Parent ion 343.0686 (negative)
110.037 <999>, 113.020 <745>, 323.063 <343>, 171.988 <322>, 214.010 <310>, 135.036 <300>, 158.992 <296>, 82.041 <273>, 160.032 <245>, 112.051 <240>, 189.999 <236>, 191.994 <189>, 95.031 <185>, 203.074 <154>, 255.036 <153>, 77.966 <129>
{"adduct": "[M-H]-", "candidate_formulas": "C13H14F2N4O3S (+1.2 ppm), C11H16F3N2O5P (+2.9 ppm), C14H21N2O2PS2 (-6.8 ppm); 112 CHNOPSFCl formulas within 10 ppm", "formula": "C13H14F2N4O3S", "neutral_losses": "FH (hydrogen fluoride) to 323.063", "smiles": "Cc1n[nH]c(C2OCCC2NS(=O)(=O)c2ccc(F)cc2F)n1", "instrument": "Bruker timsTOF Pro 2", "collision_energy": "40 eV", "ccs": "170.6"}
